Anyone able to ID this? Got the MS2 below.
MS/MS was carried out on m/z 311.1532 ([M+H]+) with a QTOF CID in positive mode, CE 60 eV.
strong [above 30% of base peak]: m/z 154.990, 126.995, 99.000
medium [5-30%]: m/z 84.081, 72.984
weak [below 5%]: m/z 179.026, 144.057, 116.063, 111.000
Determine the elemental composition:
C16H23ClN2O2
Can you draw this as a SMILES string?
CNC1CCCN(C(=O)c2cc(Cl)ccc2OC(C)C)C1
